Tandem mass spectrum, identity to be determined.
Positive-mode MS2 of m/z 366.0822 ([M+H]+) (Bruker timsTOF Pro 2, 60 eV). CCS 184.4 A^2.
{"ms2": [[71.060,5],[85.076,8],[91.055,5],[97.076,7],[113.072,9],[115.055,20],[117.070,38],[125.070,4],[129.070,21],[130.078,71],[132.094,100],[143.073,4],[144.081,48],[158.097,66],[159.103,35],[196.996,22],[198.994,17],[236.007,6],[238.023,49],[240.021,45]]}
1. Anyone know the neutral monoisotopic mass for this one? 365.0739
2. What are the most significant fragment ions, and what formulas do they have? 158.097 C11H12N+; 132.094 C10H12+; 130.078 C10H10+
3. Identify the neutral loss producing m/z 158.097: C5H9BrN2O2
4. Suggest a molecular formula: C16H20BrN3O2
5. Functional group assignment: amide; lactam; tertiary amine; benzene ring; piperazine; aryl bromide
6. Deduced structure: Cc1cc(Br)cc2c1CN(CC(=O)N1CCNC(=O)C1)CC2
